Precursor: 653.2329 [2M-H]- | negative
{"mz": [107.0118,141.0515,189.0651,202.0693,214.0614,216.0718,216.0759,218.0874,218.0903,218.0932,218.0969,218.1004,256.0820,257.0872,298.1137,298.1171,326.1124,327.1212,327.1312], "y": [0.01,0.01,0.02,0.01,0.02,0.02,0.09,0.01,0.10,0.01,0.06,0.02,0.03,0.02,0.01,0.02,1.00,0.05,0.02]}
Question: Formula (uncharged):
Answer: C15H16F3N3O2
Question: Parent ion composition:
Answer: C30H31F6N6O4-
Question: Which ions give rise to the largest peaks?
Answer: 326.1124 C15H15F3N3O2-; 218.0903 C9H11F3N3-; 216.0759 C9H9F3N3-
Question: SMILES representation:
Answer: Cc1ccc(C(=O)N2CCCC(c3cc(C(F)(F)F)[nH]n3)C2)o1
Question: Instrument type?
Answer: Bruker timsTOF Pro 2
Question: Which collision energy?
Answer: 60 eV
Question: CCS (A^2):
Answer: 241.3
